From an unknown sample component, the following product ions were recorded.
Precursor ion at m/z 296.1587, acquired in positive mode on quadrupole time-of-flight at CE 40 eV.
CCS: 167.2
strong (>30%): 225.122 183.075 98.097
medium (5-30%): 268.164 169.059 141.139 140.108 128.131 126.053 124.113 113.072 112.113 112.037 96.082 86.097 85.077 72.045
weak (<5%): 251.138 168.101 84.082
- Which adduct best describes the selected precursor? [M+H]+
- Neutral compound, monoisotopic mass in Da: 295.1508
- Give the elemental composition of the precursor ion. C12H21F3N3O2+
- Fragmentation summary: 225.122 C9H16F3N2O+; 183.075 C6H10F3N2O+; 169.059 C5H8F3N2O+; 141.139 C8H17N2+; 124.113 C8H14N+; 112.037 C3H5F3N+; 98.097 C6H12N+; 72.045 C3H6NO+
- Note: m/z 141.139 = C8H17N2+
- Which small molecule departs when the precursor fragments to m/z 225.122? C3H5NO
- Diagnostic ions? 86.097 = leucine/isoleucine immonium
- Empirical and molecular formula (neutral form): C12H20F3N3O2
- What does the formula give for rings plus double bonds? 3
- Functional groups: amide, lactam, tertiary amine, piperazine, trifluoromethyl
- Molecular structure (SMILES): CC(C)CC1C(=O)NCCN1CC(=O)NCC(F)(F)F
